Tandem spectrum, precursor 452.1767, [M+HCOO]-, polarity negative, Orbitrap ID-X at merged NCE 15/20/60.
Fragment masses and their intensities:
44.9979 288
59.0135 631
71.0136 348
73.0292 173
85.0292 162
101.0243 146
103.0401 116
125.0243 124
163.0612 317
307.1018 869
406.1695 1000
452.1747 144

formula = C17H29NO10
smiles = C1(O)C(O)C(C)OC(OCC2OC(OC(C#N)C(C)C)C(O)C(O)C2O)C1O
